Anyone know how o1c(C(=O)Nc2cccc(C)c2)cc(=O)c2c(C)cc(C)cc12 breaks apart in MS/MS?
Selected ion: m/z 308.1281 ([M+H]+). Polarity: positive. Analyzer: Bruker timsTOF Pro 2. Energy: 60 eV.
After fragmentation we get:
| m/z | rel. int. |
|---|---|
| 77.0390 | 999 |
| 105.0705 | 795 |
| 91.0547 | 762 |
| 79.0546 | 737 |
| 103.0548 | 724 |
| 117.0707 | 365 |
| 175.0767 | 364 |
| 149.0604 | 314 |
| 119.0864 | 252 |
| 173.0605 | 241 |
| 115.0547 | 238 |
| 131.0498 | 170 |
| 132.0575 | 114 |
| 93.0702 | 93 |
| 133.0647 | 85 |
| 145.0647 | 83 |
| 117.0577 | 75 |
| 121.0653 | 73 |
| 130.0655 | 69 |
